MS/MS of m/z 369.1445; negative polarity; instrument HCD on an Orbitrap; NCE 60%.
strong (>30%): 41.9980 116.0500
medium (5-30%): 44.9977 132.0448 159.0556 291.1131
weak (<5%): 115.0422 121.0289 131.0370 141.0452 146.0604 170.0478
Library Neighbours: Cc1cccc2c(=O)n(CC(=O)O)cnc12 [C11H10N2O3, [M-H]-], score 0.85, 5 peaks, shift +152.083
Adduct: [M+HCOO]-
Candidate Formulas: C11H24N4O5S (-1.4 ppm), C16H24ClF3O (-1.5 ppm), C9H21ClF4N6 (+3.3 ppm), C19H20N2O3 (-3.4 ppm); 22 CHNOPSFCl formulas within 5 ppm
Formula: C19H20N2O3
Diagnostic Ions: 41.9980 = cyanate
Groups: amide; methoxy; benzene ring; indole
Smiles: COc1cccc(C(CNC(=O)c2cc3ccccc3[nH]2)OC)c1
